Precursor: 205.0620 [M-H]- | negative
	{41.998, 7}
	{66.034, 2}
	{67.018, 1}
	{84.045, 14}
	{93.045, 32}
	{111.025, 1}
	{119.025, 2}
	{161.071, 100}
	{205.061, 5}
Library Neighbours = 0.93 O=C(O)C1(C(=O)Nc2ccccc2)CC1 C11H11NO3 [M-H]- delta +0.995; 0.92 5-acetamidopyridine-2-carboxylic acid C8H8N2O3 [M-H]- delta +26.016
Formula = C10H10N2O3
Neutral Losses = CO2 (carbon dioxide) to 161.071
Smiles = c1(C(=O)O)ccnc(NC(=O)C2CC2)c1
Instrument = Orbitrap ID-X
Collision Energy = NCE 20/30/60 merged
